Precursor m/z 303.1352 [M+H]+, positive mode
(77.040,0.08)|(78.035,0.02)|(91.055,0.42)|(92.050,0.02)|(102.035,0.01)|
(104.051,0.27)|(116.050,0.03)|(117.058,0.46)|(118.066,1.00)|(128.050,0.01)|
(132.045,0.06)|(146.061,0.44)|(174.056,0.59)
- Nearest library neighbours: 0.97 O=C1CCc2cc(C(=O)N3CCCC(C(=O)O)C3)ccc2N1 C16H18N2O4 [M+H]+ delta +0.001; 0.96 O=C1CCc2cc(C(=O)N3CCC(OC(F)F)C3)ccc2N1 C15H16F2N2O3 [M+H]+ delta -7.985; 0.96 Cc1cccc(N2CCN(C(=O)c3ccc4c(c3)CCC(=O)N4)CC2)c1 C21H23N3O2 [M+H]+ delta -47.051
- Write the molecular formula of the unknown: C16H18N2O4
- Ion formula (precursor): C16H19N2O4+
- What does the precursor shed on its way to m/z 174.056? C6H11NO2
- Which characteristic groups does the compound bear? carboxylic acid; amide; lactam; benzene ring; pyrrolidine
- What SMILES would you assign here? CC1(C(=O)O)CCN(C(=O)c2ccc3c(c2)CCC(=O)N3)C1
- Which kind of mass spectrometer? Bruker timsTOF Pro 2
- Energy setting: 60 eV
